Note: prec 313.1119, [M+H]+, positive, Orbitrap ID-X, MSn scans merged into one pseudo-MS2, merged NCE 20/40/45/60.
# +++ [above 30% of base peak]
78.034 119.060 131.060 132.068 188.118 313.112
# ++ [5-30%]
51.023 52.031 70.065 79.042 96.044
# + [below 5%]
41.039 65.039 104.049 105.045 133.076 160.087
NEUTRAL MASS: 312.1045
CANDIDATE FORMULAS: C16H22ClO2P (+0.1 ppm), C16H16N4OS (+0.5 ppm), C14H23Cl2FO2 (-4.1 ppm); 24 CHNOPSFCl formulas within 5 ppm
FORMULA: C16H16N4OS
PRECURSOR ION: C16H17N4OS+
GROUPS: urea, pyridine, thiophene, imidazole
SMILES: O=C(Nc1cccs1)N(Cc1cnc2ccccn12)C1CC1
